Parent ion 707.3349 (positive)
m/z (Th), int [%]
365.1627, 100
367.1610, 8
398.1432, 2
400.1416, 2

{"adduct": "[2M+Na]+", "formula": "C15H26N4O3S", "instrument": "Bruker timsTOF Pro 2", "collision_energy": "40 eV", "ccs": "261.1"}
